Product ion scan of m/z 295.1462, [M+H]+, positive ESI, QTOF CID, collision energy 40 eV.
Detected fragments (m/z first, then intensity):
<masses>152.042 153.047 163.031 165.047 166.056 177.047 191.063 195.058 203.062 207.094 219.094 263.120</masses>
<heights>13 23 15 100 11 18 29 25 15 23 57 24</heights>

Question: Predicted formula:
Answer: C15H19FN2O3
Question: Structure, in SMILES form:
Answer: COCC1CN(c2nc3cc(F)ccc3o2)CC(C)(C)O1
Question: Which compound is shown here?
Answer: 5-fluoro-2-[6-(methoxymethyl)-2,2-dimethylmorpholin-4-yl]-1,3-benzoxazole
